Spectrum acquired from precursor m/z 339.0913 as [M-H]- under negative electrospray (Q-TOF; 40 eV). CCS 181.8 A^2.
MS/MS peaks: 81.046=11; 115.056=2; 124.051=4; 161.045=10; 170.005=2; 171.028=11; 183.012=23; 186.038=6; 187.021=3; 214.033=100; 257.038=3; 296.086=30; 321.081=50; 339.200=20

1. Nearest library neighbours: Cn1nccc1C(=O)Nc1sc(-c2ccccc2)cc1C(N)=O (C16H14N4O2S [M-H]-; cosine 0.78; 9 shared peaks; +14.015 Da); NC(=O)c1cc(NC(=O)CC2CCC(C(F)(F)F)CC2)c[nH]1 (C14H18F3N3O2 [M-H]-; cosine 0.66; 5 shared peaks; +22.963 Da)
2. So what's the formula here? C17H16N4O2S
3. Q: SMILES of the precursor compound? Cc1sc(NC(=O)c2ccnn2C)c(C(N)=O)c1-c1ccccc1
